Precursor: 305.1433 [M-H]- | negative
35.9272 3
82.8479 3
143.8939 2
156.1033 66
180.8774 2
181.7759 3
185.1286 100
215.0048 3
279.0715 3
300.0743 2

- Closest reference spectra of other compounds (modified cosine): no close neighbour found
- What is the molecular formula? C12H20F2N4O3
- Can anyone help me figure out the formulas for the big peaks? 185.1286 C9H17N2O2-, 156.1033 C8H14NO2-
- Anyone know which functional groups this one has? alcohol, urea
- Chemical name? 1-{[3-(difluoromethyl)-1,2,4-oxadiazol-5-yl]methyl}-3-(3-ethyl-2-hydroxypentyl)urea
- Predicted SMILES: CCC(CC)C(O)CNC(=O)NCc1nc(C(F)F)no1
- Instrument: Bruker timsTOF Pro 2
- Energy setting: 20 eV
- Collision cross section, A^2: 183.5
